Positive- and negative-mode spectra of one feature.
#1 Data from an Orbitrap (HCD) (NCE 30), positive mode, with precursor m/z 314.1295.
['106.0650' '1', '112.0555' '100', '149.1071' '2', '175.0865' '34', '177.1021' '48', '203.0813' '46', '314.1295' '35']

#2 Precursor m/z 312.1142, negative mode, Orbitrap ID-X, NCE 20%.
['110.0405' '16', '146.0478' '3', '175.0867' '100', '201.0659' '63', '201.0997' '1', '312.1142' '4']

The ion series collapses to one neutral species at 313.1222 from 314.1295 as [M+H]+; 313.1215 from 312.1142 as [M-H]-.
Formula	C17H16FN3O2
Fragments	from the [M+H]+ precursor, 203.0813 C11H11N2O2+, 177.1021 C10H13N2O+, 175.0865 C10H11N2O+, 112.0555 C6H7FN+
Smiles	Fc1ccc(NC(=O)Nc2ccc3c(c2)CC(=O)N3CC)cc1
